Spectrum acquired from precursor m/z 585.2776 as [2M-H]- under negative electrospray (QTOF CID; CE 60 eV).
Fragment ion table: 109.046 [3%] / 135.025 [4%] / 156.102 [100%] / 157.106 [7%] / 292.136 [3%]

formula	C16H20FNO3
fragments	156.102 C8H14NO2-; 135.025 C8H4FO-
smiles	C1CN(C(=O)Cc2cccc(F)c2)CCC1CCC(=O)O
name	3-{1-[2-(3-fluorophenyl)acetyl]piperidin-4-yl}propanoic acid
